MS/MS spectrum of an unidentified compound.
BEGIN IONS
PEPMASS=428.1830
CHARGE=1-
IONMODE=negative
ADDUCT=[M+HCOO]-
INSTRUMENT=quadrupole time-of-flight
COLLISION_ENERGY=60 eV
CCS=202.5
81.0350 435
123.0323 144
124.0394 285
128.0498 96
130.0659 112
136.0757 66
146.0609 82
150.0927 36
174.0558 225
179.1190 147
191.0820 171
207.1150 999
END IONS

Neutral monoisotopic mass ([M+HCOO]-): 428.1830 - 44.9982 = 383.1848 Da
Mass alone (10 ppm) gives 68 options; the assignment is C21H25N3O4, error +0.8 ppm, RDBE 11.
The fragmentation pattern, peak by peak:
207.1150 C11H15N2O2-, loss of C11H11NO4
191.0820 C10H11N2O2-, loss of C12H15NO4
179.1190 C10H15N2O-, loss of C12H11NO5
174.0558 C10H8NO2-, loss of C12H18N2O4
124.0394 C6H6NO2-, loss of C16H20N2O4
123.0323 C6H5NO2-, loss of C16H21N2O4
81.0350 C5H5O-, loss of C17H21N3O5
Portions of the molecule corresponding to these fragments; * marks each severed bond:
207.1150 *N1CCC(NC(=O)c2ccoc2C)CC1
174.0558 *C(=O)CNC(=O)c1ccccc1C
124.0394 *NC(=O)c1ccoc1C
123.0323 *NC(=O)c1ccoc1C
Solution: 2-methyl-N-(1-{2-[(2-methylphenyl)formamido]acetyl}piperidin-4-yl)furan-3-carboxamide (C21H25N3O4), SMILES Cc1ccccc1C(=O)NCC(=O)N1CCC(NC(=O)c2ccoc2C)CC1.
